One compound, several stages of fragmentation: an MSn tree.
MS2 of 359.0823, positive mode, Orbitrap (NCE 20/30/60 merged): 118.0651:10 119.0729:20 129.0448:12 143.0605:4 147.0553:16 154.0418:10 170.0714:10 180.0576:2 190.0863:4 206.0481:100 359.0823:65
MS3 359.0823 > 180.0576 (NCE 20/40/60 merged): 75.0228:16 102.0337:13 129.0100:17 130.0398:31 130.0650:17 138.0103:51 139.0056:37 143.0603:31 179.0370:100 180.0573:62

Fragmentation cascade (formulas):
C18H17Cl2N4+ -(C8H6ClN3)-> C10H11ClN+
adduct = [M+H]+
formula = C18H16Cl2N4
smiles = Clc1ccc(N2CCN(c3nc4ccccc4nc3Cl)CC2)cc1
